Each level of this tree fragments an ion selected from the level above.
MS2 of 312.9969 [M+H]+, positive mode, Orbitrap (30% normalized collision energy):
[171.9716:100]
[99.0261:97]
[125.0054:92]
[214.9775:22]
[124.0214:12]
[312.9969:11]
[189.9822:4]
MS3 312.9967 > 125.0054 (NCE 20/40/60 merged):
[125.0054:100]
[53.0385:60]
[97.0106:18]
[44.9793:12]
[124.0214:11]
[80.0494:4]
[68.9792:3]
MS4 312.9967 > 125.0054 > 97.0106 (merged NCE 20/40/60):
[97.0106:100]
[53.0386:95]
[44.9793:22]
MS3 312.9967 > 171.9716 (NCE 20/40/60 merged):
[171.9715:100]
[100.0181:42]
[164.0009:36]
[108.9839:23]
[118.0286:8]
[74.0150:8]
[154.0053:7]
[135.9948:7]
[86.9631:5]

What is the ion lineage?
C13H11Cl2N2OS+ -(C7H6Cl2N2)-> C6H5OS+ -(CO)-> C5H5S+
C13H11Cl2N2OS+ -(C6H7NOS)-> C7H4Cl2N+
Question: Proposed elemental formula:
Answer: C13H10Cl2N2OS
Question: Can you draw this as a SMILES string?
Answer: Cc1ccsc1C(=O)NN=Cc1c(Cl)cccc1Cl
